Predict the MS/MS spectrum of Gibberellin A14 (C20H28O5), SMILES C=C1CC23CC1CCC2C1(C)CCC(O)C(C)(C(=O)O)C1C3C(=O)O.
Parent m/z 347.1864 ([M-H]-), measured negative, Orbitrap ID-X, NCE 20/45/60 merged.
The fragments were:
+++ (>30%) | 303.195 [C19H27O3-],347.184 [C20H27O5-]
++ (5-30%) | 259.205 [C18H27O-],285.185 [C19H25O2-],329.174 [C20H25O4-]
+ (<5%) | 229.159 [C16H21O-],255.174 [C18H23O-],257.190 [C18H25O-]
